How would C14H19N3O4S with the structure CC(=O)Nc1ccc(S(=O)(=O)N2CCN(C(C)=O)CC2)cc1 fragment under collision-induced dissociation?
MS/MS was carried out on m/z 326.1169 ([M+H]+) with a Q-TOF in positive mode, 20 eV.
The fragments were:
[127.0870, 2]
[136.0764, 2]
[198.0228, 11]
[242.0969, 3]
[284.1071, 100]
[286.1057, 7]
[326.1175, 37]
